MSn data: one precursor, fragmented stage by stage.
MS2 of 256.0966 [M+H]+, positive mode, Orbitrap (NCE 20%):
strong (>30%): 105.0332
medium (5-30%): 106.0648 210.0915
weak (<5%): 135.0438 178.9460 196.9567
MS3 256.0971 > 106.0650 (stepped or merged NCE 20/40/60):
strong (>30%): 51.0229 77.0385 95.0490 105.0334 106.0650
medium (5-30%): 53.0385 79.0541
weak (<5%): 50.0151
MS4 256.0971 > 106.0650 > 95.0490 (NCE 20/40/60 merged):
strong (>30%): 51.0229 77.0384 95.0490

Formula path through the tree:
C15H14NO3+ -(C8H6O3)-> C7H8N+
What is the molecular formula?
C15H13NO3
Structural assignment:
O=C(NC(C(=O)O)c1ccccc1)c1ccccc1
